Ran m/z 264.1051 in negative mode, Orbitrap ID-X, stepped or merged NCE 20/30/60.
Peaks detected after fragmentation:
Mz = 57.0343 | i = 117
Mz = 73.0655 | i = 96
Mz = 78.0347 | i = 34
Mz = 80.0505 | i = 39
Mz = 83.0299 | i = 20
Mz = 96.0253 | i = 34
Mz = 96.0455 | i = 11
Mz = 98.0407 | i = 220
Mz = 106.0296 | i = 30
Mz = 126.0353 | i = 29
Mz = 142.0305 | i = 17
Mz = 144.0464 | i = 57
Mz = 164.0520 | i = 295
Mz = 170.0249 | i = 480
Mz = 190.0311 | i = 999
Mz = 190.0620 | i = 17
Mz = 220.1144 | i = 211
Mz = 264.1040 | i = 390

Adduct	[M-H]-
Neutral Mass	265.1126
Precursor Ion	C11H16F2NO4-
Fragments	220.1144 C10H16F2NO2-; 98.0407 C5H5FN-; 57.0343 C3H5O-
Neutral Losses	CO2 (carbon dioxide) to 220.1144
Formula	C11H17F2NO4
Rdbe	3
Groups	carboxylic acid; carbamate; piperidine
Smiles	C1CC(F)(F)CC(C(=O)O)N1C(=O)OC(C)(C)C
